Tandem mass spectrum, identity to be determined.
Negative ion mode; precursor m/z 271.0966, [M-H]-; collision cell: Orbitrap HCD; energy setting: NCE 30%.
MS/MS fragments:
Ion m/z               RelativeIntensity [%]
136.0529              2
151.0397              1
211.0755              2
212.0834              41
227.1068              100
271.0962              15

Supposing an [M-H]- ion, M works out to 271.0966 + 1.0073 = 272.1039 Da.
The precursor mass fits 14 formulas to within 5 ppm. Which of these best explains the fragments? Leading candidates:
C10H17N4O3P +0.2 ppm, 100%
C11H17ClN4O2 -0.5 ppm, 100%
C16H16O4 -3.6 ppm, 100%
Tied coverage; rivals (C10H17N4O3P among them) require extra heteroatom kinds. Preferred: C16H16O4, -3.6 ppm, RDBE 9.
The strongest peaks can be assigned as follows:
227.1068 C15H15O2-, loss of carbon dioxide (CO2)
212.0834 C14H12O2-, loss of C2H3O2
Class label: Phenylpropanoids and polyketides / Stilbenes
Solution: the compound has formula C16H16O4 and SMILES COc1cc(O)c(C(=O)O)c(CCc2ccccc2)c1.
